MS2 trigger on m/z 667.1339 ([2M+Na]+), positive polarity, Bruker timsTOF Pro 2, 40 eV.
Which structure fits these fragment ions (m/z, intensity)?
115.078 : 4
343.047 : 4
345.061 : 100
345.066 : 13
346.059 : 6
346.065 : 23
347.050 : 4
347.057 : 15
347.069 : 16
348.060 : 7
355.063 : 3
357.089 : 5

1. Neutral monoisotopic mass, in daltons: 322.0720
2. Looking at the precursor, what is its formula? C30H30Cl2N4NaO8+
3. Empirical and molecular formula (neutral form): C15H15ClN2O4
4. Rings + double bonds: 9
5. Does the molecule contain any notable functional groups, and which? amide; benzene ring; aryl chloride
6. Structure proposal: C1COc2cc(Cl)c(NC(=O)Cc3c(C)noc3C)cc2O1
